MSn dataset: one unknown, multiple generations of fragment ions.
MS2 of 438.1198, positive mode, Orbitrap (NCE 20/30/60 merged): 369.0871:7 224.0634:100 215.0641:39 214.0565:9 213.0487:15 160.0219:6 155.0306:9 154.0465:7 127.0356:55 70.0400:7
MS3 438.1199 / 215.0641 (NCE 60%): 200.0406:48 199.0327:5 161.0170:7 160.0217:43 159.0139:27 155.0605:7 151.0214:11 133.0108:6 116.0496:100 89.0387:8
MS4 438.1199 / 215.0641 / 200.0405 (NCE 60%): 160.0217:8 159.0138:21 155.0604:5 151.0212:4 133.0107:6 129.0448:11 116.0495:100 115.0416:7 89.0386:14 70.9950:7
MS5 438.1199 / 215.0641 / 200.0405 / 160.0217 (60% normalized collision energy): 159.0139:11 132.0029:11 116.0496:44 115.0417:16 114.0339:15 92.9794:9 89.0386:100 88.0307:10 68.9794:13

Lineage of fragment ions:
C22H18F2N5OS+, minus C10H7F2N3O gives C12H11N2S+, minus CH3 gives C11H8N2S+, minus C2H2N gives C9H6NS+
adduct	[M+H]+
formula	C22H17F2N5OS
class	Phenylpropanes
name	Isavuconazole
smiles	CC(c1nc(-c2ccc(C#N)cc2)cs1)C(O)(Cn1cncn1)c1cc(F)ccc1F
